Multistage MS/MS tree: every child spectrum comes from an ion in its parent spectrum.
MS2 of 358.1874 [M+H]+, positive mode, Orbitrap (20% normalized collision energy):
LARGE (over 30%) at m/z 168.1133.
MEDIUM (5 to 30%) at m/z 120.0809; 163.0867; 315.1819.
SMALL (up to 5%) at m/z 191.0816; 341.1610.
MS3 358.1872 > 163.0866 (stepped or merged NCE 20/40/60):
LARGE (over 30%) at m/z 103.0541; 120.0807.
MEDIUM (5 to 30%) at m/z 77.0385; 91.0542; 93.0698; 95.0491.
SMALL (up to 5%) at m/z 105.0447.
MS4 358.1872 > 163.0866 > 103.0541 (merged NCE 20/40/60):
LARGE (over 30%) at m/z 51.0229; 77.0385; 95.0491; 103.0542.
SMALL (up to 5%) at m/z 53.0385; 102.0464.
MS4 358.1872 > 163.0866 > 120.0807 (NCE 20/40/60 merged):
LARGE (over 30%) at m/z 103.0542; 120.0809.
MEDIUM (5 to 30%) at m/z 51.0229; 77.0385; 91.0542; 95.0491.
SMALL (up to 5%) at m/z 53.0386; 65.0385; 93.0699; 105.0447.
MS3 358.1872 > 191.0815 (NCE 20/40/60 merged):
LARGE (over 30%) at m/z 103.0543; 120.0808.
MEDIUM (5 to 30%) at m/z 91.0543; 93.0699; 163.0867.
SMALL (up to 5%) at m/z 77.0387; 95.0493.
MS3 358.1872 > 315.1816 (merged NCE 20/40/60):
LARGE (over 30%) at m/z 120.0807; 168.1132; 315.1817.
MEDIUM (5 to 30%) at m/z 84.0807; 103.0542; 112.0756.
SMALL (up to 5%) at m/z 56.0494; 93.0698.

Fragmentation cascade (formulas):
C18H24N5O3+ -(C9H13N3O2)-> C9H11N2O+ -(CH4N2O)-> C8H7+
C18H24N5O3+ -(C9H13N3O2)-> C9H11N2O+ -(CHNO)-> C8H10N+
C18H24N5O3+ -(C8H13N3O)-> C10H11N2O2+
C18H24N5O3+ -(CHNO)-> C17H23N4O2+
So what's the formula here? C18H23N5O3
Proposed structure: Cc1noc(C2CCN(C(=O)C(Cc3ccccc3)NC(N)=O)CC2)n1
